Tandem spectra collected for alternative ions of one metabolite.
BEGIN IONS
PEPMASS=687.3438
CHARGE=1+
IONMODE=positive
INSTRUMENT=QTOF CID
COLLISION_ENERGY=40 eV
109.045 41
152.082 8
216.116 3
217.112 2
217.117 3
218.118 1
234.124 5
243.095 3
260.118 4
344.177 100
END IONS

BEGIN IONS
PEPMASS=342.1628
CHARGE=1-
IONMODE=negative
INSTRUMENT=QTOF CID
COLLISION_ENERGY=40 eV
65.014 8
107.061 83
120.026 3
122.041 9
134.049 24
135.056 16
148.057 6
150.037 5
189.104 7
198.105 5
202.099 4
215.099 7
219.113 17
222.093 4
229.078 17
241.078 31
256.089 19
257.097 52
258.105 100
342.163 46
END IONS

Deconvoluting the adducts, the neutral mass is 343.1683 from 687.3438 as [2M+H]+; 343.1701 from 342.1628 as [M-H]-.
Molecular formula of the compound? C19H22FN3O2
Peak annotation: from the [2M+H]+ precursor, 344.177 C19H23FN3O2+; 260.118 C17H14N3+; 234.124 C12H16N3O2+; 152.082 C7H10N3O+; 109.045 C7H6F+
Proposed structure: C1(c2cc(C(=O)N(Cc3ccc(F)cc3)C3CCOCC3)n[nH]2)CC1
Proposed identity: 5-cyclopropyl-N-[(4-fluorophenyl)methyl]-N-(oxan-4-yl)-1H-pyrazole-3-carboxamide
